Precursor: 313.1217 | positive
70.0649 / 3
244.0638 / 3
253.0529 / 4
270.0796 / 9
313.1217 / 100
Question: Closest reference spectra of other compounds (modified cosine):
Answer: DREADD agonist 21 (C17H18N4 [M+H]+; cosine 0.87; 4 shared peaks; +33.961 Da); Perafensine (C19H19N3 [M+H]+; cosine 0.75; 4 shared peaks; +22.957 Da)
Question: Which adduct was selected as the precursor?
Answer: [M+H]+
Question: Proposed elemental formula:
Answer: C17H17ClN4
Question: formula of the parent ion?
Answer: C17H18ClN4+
Question: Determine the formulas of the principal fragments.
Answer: 270.0796 C15H13ClN3+; 253.0529 C15H10ClN2+
Question: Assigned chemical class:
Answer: Dibenzodiazepines
Question: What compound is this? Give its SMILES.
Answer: Clc1ccc2c(c1)N=C(N1CCNCC1)c1ccccc1N2
Question: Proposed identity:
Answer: N-Desmethylclozapine
Question: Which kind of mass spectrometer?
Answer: Orbitrap ID-X
Question: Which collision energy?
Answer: NCE 20%
